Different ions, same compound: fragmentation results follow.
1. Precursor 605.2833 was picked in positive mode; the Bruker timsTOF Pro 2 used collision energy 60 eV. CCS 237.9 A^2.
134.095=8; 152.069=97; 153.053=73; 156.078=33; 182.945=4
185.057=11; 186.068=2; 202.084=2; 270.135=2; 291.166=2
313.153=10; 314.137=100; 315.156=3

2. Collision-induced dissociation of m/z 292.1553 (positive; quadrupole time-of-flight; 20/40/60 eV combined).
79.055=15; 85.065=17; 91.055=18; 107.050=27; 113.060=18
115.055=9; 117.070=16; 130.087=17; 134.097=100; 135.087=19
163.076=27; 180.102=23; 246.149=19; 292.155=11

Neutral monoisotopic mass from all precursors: 291.1470 from 605.2833 as [2M+Na]+; 291.1480 from 292.1553 as [M+H]+.
Question: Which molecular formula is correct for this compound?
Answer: C16H21NO4
Question: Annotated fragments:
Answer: from the [2M+Na]+ precursor, 314.137 C16H21NNaO4+; 185.057 C10H10NaO2+; 156.078 C9H11NNa+; 152.069 C6H11NNaO2+; 134.095 C9H12N+
Question: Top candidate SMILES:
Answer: CCC(NC(=O)C1CCCOC1)(C(=O)O)c1ccccc1
